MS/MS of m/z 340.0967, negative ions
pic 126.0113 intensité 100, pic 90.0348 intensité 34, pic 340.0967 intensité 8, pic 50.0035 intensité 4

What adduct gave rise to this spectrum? [M-H]-. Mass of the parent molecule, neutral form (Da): 341.1043. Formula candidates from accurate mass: C17H16ClN5O (-1.1 ppm), C9H19F4N3O4S (+2.2 ppm), C20H17F2NS (-2.9 ppm), C14H22ClF2NO2S (+3.5 ppm); 36 CHNOPSFCl formulas within 5 ppm. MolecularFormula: C17H16ClN5O. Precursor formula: C17H15ClN5O-. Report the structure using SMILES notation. Cn1nc(-c2ccccn2)cc1CNC(=O)Nc1ccccc1Cl. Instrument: Orbitrap ID-X, MSn scans merged into one pseudo-MS2. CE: NCE 15/20/30/40/60 merged.
